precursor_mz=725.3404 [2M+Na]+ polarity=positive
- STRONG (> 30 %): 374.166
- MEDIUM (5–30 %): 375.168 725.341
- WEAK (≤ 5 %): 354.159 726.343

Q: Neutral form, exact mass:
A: 351.1758
Q: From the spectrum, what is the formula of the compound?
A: C18H23F2N3O2
Q: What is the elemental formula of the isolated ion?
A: C36H46F4N6NaO4+
Q: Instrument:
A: Bruker timsTOF Pro 2
Q: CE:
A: 20/40/60 eV combined
Q: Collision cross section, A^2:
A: 256.4
